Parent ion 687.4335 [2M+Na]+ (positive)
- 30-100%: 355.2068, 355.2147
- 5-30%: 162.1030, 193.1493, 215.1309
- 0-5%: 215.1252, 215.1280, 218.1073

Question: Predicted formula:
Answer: C18H28N4O2
Question: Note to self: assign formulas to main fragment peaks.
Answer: 215.1309 C12H15N4+; 162.1030 C9H12N3+
Question: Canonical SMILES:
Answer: CN(C(=O)C(O)C1CCCCC1)C1CCN(c2cccnn2)CC1
Question: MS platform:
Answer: Bruker timsTOF Pro 2
Question: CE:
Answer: stepped 20/40/60 eV
Question: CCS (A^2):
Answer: 257.3
